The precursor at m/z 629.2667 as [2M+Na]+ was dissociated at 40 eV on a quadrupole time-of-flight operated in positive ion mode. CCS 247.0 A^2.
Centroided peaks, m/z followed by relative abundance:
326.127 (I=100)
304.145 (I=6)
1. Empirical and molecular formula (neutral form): C16H18FN3O2
2. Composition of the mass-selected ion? C32H36F2N6NaO4+
3. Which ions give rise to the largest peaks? 326.127 C16H18FN3NaO2+
